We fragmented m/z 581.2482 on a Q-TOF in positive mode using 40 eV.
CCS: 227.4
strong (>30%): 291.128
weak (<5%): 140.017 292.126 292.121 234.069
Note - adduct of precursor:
[2M+H]+
Molecular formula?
C14H18N4OS
Give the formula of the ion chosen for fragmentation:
C28H37N8O2S2+
Any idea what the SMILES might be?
Cc1nc(C)c(C(=O)NCC2CCc3nccn3C2)s1
